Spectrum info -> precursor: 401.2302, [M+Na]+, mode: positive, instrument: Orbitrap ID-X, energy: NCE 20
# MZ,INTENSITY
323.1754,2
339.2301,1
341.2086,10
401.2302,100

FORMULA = C22H34O5
PRECURSOR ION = C22H34NaO5+
FRAGMENTS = 341.2086 C20H30NaO3+
NEUTRAL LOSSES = C2H4O2 (acetic acid) to 341.2086
RDBE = 6
NP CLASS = Terpenoids; Diterpenoids
SMILES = CC(=O)OCC1=CCC2C(C)(C)CCCC2(C)C12CCC(C)(CC(=O)O)O2
NAME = 17-Acetoxygrindelic acid
MAIN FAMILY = Asteraceae
